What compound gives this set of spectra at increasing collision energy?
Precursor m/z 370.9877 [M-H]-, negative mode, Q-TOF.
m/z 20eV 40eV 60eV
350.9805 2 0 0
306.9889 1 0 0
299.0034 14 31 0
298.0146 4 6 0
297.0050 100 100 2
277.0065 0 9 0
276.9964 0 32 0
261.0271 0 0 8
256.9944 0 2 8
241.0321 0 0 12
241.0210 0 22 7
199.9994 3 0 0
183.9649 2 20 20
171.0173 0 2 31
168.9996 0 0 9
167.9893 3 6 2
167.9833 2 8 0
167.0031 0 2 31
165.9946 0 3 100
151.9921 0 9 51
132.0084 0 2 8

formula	C15H8ClF3N2O2S
smiles	c12ccc(Cl)cc1nc(SCC(=O)Nc1ccc(F)c(F)c1F)o2
name	2-[(5-chloro-1,3-benzoxazol-2-yl)sulfanyl]-N-(2,3,4-trifluorophenyl)acetamide
